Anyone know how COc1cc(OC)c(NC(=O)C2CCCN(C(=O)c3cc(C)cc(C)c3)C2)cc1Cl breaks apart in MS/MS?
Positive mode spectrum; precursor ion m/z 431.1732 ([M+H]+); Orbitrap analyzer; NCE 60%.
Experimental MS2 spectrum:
79.0539	3	C6H7+
105.0696	12	C8H9+
123.0801	11
133.0645	100	C9H9O+
